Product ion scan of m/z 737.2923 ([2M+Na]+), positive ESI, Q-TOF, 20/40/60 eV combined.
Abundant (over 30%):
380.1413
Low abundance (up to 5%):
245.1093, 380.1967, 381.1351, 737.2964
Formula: C19H23N3O2S
